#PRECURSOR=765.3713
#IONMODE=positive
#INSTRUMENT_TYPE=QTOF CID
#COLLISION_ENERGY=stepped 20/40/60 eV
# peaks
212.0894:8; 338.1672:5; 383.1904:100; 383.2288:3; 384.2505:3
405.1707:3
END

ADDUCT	[2M+H]+
FORMULA	C18H24F2N4O3
PRECURSOR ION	C36H49F4N8O6+
FRAGMENTS	338.1672 C17H22F2N3O2+
SMILES	NC(=O)CN1CCN(C2CCCN(c3ccc(OC(F)F)cc3)C2=O)CC1
